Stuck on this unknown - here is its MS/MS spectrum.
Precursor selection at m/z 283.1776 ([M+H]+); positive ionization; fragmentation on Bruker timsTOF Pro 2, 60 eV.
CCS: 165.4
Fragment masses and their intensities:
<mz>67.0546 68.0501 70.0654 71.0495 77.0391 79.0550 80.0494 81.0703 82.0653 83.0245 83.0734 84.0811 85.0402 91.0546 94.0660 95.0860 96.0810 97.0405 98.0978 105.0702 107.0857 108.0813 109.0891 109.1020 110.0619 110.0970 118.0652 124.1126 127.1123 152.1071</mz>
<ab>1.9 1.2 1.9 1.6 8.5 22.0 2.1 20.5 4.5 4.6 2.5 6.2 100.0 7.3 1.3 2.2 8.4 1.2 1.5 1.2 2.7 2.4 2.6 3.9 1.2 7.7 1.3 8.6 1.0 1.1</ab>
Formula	C13H22N4O3
Smiles	Cc1noc(CNC(=O)NCCCC2CCCCO2)n1
